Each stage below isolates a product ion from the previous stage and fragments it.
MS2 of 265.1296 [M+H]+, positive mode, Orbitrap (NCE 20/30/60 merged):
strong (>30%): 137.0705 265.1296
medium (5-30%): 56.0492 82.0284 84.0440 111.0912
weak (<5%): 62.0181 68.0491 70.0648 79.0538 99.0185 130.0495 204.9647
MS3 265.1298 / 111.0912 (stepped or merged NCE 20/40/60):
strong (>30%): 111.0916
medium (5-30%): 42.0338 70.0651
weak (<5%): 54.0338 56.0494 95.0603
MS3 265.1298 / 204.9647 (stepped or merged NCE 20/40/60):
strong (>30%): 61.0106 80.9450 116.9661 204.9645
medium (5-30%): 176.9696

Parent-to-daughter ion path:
C12H17N4O3+, minus C6H6N2O3 gives C6H11N2+
formula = C12H16N4O3
smiles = Cc1nn(C)c(C)c1C(=O)NC1CCC(=O)NC1=O
